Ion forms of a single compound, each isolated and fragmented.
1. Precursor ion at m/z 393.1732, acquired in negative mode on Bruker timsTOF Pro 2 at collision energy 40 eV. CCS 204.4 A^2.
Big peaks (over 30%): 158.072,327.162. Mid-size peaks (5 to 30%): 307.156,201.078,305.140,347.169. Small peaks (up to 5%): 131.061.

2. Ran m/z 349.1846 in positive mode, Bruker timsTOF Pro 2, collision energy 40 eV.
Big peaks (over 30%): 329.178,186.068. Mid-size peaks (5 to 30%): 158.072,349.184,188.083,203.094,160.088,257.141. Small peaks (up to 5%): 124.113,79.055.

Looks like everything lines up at 348.1750 from 393.1732 as [M+HCOO]-; 348.1773 from 349.1846 as [M+H]+ neutral.
{"formula": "C18H22F2N4O", "fragments": "from the [M+HCOO]- precursor, 347.169 C18H21F2N4O-, 327.162 C18H20FN4O-, 307.156 C18H19N4O-, 201.078 C10H9N4O-, 158.072 C9H8N3-", "smiles": "Cn1cc(-c2cncc(C(=O)NCCC3CCC(F)(F)CC3)c2)cn1"}
